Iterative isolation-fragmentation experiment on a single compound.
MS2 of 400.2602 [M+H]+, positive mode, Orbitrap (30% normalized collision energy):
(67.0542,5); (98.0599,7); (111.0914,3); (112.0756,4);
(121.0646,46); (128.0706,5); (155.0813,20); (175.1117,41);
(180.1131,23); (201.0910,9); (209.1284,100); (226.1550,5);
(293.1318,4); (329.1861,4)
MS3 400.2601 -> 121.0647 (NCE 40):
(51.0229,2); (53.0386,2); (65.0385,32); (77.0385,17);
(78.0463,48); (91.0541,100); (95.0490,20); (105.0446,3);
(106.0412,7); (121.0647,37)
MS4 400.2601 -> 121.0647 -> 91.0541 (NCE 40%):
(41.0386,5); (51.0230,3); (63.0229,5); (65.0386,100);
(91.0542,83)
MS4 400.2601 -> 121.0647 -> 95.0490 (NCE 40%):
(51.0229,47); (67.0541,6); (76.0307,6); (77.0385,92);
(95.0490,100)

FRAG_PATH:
C23H34N3O3+ -(C15H25N3O2)-> C8H9O+ -(CH2O)-> C7H7+
C23H34N3O3+ -(C15H25N3O2)-> C8H9O+ -(C2H2)-> C6H7O+
MolecularFormula: C23H33N3O3. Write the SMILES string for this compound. COc1cccc(CC(NC(=O)C2CCCN(C(=O)N3CCCC3)C2)C2CC2)c1.
